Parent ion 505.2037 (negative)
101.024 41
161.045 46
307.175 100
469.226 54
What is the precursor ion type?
[M+Cl]-
Molecular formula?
C20H38O12
What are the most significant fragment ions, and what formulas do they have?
469.226 C20H37O12-; 307.175 C14H27O7-; 161.045 C6H9O5-; 101.024 C4H5O3-
Assign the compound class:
Lipids and lipid-like molecules > Fatty Acyls > Fatty acyl glycosides
SMILES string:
CC(C)CCC(O)CCOC1OC(CO)C(O)C(O)C1OC1OC(CO)C(O)C(O)C1O
Instrument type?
Orbitrap ID-X
CE:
NCE 30%
